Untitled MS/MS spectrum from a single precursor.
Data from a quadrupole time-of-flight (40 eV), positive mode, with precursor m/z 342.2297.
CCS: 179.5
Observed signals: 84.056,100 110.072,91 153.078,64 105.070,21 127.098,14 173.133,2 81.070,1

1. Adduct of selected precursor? [M+H]+
2. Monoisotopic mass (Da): 341.2216
3. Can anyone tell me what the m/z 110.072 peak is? C5H8N3+
4. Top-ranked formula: C19H27N5O
5. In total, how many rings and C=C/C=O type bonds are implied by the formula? 9
6. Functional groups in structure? urea, benzene ring
7. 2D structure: Cc1cccc(C2(CNC(=O)NC(C)c3nncn3C)CCCC2)c1
8. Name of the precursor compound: 1-[1-(4-methyl-4H-1,2,4-triazol-3-yl)ethyl]-3-{[1-(3-methylphenyl)cyclopentyl]methyl}urea
